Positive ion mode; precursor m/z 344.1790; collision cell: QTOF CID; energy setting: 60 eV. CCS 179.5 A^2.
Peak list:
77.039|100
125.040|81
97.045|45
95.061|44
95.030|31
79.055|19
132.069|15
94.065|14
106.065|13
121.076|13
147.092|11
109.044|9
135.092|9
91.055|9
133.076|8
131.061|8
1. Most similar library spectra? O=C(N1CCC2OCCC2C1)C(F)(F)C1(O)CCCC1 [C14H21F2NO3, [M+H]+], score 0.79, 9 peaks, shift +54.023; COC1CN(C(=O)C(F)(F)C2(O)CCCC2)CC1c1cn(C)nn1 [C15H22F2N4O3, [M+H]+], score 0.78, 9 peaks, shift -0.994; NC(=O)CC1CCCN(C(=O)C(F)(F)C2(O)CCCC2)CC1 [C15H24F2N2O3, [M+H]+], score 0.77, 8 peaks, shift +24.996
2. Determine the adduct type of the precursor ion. [M+H]+
3. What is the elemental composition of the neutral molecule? C16H23F2N3O3
4. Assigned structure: Cn1cc(C2CN(C(=O)C(F)(F)C3(O)CCCC3)CC2CO)cn1
